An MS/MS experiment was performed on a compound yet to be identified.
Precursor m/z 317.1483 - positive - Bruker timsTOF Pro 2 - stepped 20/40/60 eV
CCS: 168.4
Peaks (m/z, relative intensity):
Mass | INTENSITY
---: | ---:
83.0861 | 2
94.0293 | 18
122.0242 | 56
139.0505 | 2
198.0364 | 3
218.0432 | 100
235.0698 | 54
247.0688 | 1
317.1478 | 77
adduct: [M+H]+
neutral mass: 316.1399
precursor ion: C15H20F3N2O2+
fragments: 235.0698 C9H10F3N2O2+, 218.0432 C9H7F3NO2+, 122.0242 C6H4NO2+
formula: C15H19F3N2O2
rdbe: 6
groups: amide; pyridine; trifluoromethyl
smiles: CC(Oc1ncccc1C(=O)NCC1(C)CCC1)C(F)(F)F
name: N-[(1-methylcyclobutyl)methyl]-2-[(1,1,1-trifluoropropan-2-yl)oxy]pyridine-3-carboxamide
